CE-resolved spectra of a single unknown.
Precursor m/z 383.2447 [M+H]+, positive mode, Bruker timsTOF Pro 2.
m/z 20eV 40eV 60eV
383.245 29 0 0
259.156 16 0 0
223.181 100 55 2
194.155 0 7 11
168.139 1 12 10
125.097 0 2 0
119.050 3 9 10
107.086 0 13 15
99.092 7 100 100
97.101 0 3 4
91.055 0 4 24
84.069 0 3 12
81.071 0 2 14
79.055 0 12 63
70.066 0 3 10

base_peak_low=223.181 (C13H23N2O+); base_peak_high=99.092 (C5H11N2+)
Question: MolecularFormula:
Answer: C22H30N4O2
Question: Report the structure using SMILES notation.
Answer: Cc1ccccc1-c1nc(CN2CCN(C(=O)CCC3CCCC3)CC2)no1
Question: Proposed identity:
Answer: 3-cyclopentyl-1-(4-{[5-(2-methylphenyl)-1,2,4-oxadiazol-3-yl]methyl}piperazin-1-yl)propan-1-one
